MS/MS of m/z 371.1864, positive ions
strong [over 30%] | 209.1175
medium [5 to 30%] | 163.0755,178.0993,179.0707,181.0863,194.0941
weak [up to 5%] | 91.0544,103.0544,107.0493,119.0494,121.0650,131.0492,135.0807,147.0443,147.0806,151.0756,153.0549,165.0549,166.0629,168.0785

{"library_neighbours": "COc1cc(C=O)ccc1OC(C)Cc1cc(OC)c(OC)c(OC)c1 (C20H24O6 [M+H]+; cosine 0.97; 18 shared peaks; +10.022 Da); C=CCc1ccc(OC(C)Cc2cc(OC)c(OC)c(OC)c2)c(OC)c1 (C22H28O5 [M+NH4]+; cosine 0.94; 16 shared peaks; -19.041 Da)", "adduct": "[M+H-H2O]+", "neutral_mass": "388.1886", "formula": "C22H28O6", "fragments": "209.1175 C12H17O3+; 181.0863 C10H13O3+; 178.0993 C11H14O2+", "class": "Phenylpropanoids and polyketides / Cinnamyl alcohols", "smiles": "COc1cc(C=CCO)ccc1OC(C)Cc1cc(OC)c(OC)c(OC)c1", "instrument": "Orbitrap ID-X", "collision_energy": "stepped or merged NCE 15/20/60"}
